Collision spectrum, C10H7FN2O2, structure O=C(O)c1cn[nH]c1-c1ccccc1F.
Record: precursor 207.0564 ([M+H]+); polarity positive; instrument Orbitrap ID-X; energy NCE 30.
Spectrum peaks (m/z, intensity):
+++ over 30%:
189.046 [C10H6FN2O+]
++ 5 to 30%:
116.049; 136.056; 163.066 [C9H8FN2+]; 207.056 [C10H8FN2O2+]
+ up to 5%:
134.060; 143.060 [C9H7N2+]; 187.050 [C10H7N2O2+]
